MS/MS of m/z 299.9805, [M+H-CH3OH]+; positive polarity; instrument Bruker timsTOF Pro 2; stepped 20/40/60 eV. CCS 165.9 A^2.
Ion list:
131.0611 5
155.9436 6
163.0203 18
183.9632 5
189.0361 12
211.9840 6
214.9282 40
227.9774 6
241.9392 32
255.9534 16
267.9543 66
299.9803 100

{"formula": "C11H14BrN3O2S", "smiles": "COC(CSc1nc2cc(Br)c(C)nc2[nH]1)OC"}
